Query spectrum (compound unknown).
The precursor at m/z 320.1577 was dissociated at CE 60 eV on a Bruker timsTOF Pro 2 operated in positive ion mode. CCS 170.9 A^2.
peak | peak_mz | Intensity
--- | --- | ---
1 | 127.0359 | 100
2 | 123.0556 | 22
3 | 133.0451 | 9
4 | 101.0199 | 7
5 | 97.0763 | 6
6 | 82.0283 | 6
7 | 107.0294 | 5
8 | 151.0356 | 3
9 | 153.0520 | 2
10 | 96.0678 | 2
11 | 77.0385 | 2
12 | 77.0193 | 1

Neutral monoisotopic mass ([M+H]+): 320.1577 - 1.0073 = 319.1504 Da
30 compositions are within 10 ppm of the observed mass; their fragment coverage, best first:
C17H19F2N3O +2.5 ppm, 100%
C14H20F3N3O2 -1.1 ppm, 93%
C14H23F2N3OS -8.0 ppm, 93%
Fragments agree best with C17H19F2N3O, which has 9 rings plus double bonds and a +2.5 ppm error.
Interpreting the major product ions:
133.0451 C9H6F+, loss of C8H14FN3O
127.0359 C7H5F2+, loss of C10H15N3O
123.0556 C6H7N2O+, loss of C11H13F2N
107.0294 C7H4F+, loss of C10H16FN3O
97.0763 C5H9N2+, loss of C12H11F2NO
Taken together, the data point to Cc1nn(C)cc1C(=O)NCC1(c2c(F)cccc2F)CCC1 (C17H19F2N3O).
